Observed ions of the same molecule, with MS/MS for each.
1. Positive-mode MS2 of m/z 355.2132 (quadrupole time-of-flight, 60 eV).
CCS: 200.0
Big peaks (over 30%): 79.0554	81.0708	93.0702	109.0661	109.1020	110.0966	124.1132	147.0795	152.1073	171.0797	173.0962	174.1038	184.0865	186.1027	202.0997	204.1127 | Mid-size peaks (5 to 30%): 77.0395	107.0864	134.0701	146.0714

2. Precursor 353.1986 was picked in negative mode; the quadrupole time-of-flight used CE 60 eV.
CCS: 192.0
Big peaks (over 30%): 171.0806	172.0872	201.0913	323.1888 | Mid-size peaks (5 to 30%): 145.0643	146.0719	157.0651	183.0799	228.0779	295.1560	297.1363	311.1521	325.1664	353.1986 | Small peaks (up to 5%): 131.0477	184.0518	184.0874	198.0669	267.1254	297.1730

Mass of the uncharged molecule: 354.2059 from 355.2132 as [M+H]+, 354.2059 from 353.1986 as [M-H]-.
- Elemental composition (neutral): C20H26N4O2
- Determine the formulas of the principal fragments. from the [M-H]- precursor, 325.1664 C18H21N4O2-, 323.1888 C19H23N4O-, 297.1363 C16H17N4O2-, 172.0872 C10H10N3-, 146.0719 C8H8N3-
- Any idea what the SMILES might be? O=C(CC1CC2CCC(C1)N2)Nc1ccc2[nH]c(C3CCCO3)nc2c1
